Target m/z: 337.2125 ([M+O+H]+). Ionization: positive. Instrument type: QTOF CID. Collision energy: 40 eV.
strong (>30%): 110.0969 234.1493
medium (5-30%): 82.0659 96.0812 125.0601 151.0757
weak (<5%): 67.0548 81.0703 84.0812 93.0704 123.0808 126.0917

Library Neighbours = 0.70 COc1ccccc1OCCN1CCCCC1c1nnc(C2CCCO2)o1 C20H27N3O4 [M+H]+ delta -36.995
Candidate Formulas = C18H28N2O3 (+1.0 ppm), C11H28N8OS (-1.2 ppm), C18H28F4 (-7.5 ppm); 15 CHNOPSFCl formulas within 10 ppm
Formula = C18H28N2O3
Rdbe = 6
Smiles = N(CCOc1cccc(OC)c1)C1CCCC1N1CCC(O)C1
